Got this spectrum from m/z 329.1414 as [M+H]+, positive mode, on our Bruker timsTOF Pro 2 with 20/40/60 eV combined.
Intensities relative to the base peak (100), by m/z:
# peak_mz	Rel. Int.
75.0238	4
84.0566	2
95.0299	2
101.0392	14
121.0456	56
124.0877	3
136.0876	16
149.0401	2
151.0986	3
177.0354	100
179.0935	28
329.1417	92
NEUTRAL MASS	328.1336
PRECURSOR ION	C17H18FN4O2+
FRAGMENTS	177.0354 C10H6FO2+; 121.0456 C8H6F+
FORMULA	C17H17FN4O2
RDBE	11
GROUPS	amide; benzene ring; pyrrolidine; furan; aryl fluoride
NAME	3-[1-(7-fluoro-4-methyl-1-benzofuran-2-carbonyl)pyrrolidin-3-yl]-5-methyl-1H-1,2,4-triazole
SMILES	Cc1nc(C2CCN(C(=O)c3cc4c(C)ccc(F)c4o3)C2)n[nH]1
